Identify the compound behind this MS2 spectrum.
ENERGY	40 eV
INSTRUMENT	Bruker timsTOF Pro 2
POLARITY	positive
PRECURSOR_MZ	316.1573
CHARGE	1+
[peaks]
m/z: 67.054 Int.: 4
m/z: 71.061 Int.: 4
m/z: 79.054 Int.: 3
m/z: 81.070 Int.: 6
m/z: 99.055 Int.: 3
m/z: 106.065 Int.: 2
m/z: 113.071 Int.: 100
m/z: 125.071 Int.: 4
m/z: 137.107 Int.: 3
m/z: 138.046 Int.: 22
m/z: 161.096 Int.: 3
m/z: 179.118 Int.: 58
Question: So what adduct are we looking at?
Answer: [M+H]+
Question: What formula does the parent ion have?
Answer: C16H19FN5O+
Question: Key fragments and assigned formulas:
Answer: 179.118 C10H15N2O+; 138.046 C6H5FN3+; 113.071 C5H9N2O+
Question: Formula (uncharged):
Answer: C16H18FN5O
Question: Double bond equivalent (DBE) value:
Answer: 10
Question: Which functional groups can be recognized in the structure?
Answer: aniline nitrogen, nitrile, pyridine, aryl fluoride
Question: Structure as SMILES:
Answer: c1(C#N)cnc(NC2CCC(Cc3nnc(CC)o3)C2)c(F)c1
